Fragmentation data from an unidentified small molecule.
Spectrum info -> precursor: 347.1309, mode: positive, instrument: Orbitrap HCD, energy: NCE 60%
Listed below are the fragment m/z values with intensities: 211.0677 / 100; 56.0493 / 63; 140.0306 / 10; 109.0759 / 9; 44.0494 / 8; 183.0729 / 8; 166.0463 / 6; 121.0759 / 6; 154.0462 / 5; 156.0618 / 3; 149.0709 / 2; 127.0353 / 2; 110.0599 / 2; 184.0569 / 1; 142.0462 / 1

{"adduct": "[M+H]+", "formula": "C17H16F2N4O2", "smiles": "Cc1ccnc(NC(=O)CN2CCN(c3ccc(F)c(F)c3)C2=O)c1"}
